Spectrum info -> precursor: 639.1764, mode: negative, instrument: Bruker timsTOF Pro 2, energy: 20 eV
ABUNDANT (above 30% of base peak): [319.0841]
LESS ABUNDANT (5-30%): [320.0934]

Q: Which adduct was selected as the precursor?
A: [2M-H]-
Q: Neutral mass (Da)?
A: 320.0921
Q: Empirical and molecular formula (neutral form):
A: C14H13FN4O4
Q: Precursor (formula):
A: C28H25F2N8O8-
